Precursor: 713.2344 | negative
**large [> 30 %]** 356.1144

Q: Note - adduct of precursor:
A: [2M-H]-
Q: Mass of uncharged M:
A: 357.1210
Q: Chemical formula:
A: C17H21F2NO3S
Q: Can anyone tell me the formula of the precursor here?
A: C34H41F4N2O6S2-
Q: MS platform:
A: Bruker timsTOF Pro 2
Q: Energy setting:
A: 20 eV
Q: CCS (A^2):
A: 257.9
